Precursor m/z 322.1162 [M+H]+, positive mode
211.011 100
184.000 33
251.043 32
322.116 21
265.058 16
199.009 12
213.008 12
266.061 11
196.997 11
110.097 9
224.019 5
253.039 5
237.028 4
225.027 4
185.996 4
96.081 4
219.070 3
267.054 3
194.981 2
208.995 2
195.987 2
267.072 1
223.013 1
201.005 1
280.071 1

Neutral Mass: 321.1082
Candidate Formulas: C14H19N5S2 (+2.3 ppm), C16H20ClN3S (+7.1 ppm), C14H16FN5OS (+9.2 ppm); 52 CHNOPSFCl formulas within 10 ppm
Formula: C14H19N5S2
Fragments: 265.058 C11H13N4S2+, 251.043 C10H11N4S2+, 211.011 C7H7N4S2+, 199.009 C6H7N4S2+, 184.000 C6H6N3S2+
Rdbe: 8
Smiles: CSc1nc2ncnc(N3CCC(NC4CC4)CC3)c2s1
Instrument: Bruker timsTOF Pro 2
Collision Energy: 40 eV
Ccs: 175.0
